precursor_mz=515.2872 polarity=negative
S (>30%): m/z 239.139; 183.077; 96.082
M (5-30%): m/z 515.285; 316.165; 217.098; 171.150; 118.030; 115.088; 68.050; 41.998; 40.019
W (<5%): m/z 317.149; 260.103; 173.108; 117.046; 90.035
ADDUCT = [M-H]-
NEUTRAL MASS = 516.2948
FORMULA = C27H40N4O6
FRAGMENTS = 316.165 C17H22N3O3-; 239.139 C12H19N2O3-; 183.077 C8H11N2O3-; 96.082 C6H10N-; 41.998 CNO-
RDBE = 10
SMILES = CCCCN1C(=O)C(=CC=CC2C(=O)N(CCCC)C(=O)N(CCCC)C2=O)C(=O)N(CCCC)C1=O
NAME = DiBAC4(3)
INSTRUMENT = Orbitrap ID-X, MSn scans merged into one pseudo-MS2
COLLISION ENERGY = stepped or merged NCE 20/40/60
